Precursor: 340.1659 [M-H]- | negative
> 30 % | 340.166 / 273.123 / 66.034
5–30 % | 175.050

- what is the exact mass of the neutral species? 341.1739
- Elemental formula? C19H23N3O3
- What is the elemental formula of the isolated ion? C19H22N3O3-
- Major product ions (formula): 175.050 C9H7N2O2-, 66.034 C4H4N-
- SMILES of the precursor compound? Cc1c(OCC(=O)N2CCN(c3ccccc3)CC2)c(=O)ccn1C
- Which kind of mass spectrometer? Orbitrap ID-X
- CE: NCE 20/30/60 merged
